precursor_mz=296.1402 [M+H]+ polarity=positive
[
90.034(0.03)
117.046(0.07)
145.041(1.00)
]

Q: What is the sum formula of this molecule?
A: C17H17N3O2
Q: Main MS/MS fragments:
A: 145.041 C8H5N2O+, 117.046 C7H5N2+, 90.034 C6H4N+
Q: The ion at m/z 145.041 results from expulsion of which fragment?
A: C9H13NO
Q: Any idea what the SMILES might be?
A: COCCc1ccccc1NC(=O)c1cnn2ccccc12
Q: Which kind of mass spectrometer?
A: Bruker timsTOF Pro 2
Q: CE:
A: 40 eV
